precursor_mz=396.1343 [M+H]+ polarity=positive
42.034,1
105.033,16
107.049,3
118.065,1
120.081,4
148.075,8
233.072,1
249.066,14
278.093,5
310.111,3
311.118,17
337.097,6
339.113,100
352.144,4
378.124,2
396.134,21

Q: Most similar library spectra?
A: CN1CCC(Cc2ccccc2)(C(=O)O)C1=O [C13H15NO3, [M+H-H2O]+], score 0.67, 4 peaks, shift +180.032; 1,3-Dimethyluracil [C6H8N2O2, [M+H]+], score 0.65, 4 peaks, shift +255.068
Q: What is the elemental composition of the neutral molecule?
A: C24H17N3O3
Q: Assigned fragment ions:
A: 339.113 C22H15N2O2+, 311.118 C21H15N2O+, 249.066 C15H9N2O2+, 148.075 C9H10NO+, 105.033 C7H5O+
Q: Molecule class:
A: Organoheterocyclic compounds > Pyrimidodiazepines
Q: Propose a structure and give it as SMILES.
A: CN1C(=O)c2ccccc2-n2c(nc3ccccc3c2=O)C12OC2c1ccccc1
Q: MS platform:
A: Orbitrap ID-X
Q: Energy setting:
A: NCE 20%
